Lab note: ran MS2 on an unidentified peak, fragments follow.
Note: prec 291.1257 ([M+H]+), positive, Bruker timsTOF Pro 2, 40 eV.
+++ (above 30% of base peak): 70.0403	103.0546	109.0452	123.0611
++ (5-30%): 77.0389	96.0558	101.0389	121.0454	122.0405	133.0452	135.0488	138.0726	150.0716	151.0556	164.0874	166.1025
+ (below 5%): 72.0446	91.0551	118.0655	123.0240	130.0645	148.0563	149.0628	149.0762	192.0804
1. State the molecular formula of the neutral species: C14H15FN4O2
2. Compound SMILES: CC(C(=O)NC1(c2ccccc2F)COC1)n1cncn1
